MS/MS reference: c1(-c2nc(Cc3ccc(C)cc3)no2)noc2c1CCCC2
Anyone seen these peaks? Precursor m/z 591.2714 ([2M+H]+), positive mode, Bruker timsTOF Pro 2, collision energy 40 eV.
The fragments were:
Intense [above 30% of base peak]: 105.070 [C8H9+] / 296.140 [C17H18N3O2+]. Moderate [5-30%]: 173.073 / 241.133 / 251.118. Faint [below 5%]: 223.125.
CCS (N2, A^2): 229.3
